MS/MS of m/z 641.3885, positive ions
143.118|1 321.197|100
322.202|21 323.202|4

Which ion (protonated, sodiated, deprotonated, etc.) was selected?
[2M+H]+
Assigned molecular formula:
C18H25FN2O2
Ion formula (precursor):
C36H51F2N4O4+
Rings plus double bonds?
7
What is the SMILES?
CC(CC(=O)NCC1CC(=O)NC(C)C1)Cc1cccc(F)c1
Instrument:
Bruker timsTOF Pro 2
Which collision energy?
20 eV
Collision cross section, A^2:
241.7
